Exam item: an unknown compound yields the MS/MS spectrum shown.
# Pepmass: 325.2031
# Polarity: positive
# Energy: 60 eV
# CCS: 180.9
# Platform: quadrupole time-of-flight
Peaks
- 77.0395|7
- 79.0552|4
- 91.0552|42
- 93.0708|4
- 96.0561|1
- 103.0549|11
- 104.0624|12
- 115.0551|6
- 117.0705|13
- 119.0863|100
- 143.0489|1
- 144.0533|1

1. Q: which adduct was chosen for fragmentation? [M+H]+
2. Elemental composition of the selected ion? C19H25N4O+
3. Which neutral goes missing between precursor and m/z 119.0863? C10H14N4O
4. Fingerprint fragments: 91.0552 = benzyl/tropylium; 77.0395 = phenyl
5. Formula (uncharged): C19H24N4O
6. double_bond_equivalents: 10
7. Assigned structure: Cc1ccc(C)c(CN2CCC(C(=O)Nc3ncccn3)CC2)c1
8. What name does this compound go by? 1-[(2,5-dimethylphenyl)methyl]-N-(pyrimidin-2-yl)piperidine-4-carboxamide
